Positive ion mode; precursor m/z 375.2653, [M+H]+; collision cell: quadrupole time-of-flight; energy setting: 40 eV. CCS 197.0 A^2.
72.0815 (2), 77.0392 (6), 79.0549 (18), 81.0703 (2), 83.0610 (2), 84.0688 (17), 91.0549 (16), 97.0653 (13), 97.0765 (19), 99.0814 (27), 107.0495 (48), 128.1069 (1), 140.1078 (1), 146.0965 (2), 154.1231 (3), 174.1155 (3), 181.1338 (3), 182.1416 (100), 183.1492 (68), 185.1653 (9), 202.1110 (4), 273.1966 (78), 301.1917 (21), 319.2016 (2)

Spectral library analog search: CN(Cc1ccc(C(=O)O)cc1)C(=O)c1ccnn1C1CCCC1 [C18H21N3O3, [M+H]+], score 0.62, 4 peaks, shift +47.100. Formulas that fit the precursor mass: C20H39O4P (-1.5 ppm), C22H34N2O3 (+2.9 ppm), C12H32F2N8O3 (+4.0 ppm), C17H34F4N2O2 (+6.4 ppm), C15H31FN8O2 (+7.0 ppm); 21 CHNOPSFCl formulas within 10 ppm. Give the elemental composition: C22H34N2O3. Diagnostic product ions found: 91.0549 = benzyl/tropylium. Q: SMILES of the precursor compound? CC(C)(C)OC(C(=O)N1CCN(CC2CCOCC2)CC1)c1ccccc1.
